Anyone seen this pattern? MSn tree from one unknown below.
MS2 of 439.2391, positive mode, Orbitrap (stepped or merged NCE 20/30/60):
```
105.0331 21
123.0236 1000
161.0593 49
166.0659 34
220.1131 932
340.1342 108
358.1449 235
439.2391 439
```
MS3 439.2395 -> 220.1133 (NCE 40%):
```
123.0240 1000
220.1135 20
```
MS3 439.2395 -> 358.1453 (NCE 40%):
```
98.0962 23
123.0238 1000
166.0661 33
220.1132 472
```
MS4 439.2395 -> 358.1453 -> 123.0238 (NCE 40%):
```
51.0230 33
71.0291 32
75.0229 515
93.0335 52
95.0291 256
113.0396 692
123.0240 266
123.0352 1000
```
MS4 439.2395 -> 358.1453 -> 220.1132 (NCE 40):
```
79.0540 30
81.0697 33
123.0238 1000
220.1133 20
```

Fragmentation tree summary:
C26H32FN2O3+ -(C13H17NO2)-> C13H15FNO+
C26H32FN2O3+ -(C3H12FN)-> C23H20NO3+ -(C13H17NO3)-> C10H3+
C26H32FN2O3+ -(C3H12FN)-> C23H20NO3+ -(C7H6O3)-> C16H14N+
- Precursor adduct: [M+H]+
- Best-fit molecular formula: C26H31FN2O3
- Structure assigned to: 1-(2-FLUOROBENZOYL)-3-{[4-(4-METHYLPIPERIDINE-1-CARBONYL)PHENOXY]METHYL}PIPERIDINE
- Give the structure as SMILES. CC1CCN(C(=O)c2ccc(OCC3CCCN(C(=O)c4ccccc4F)C3)cc2)CC1
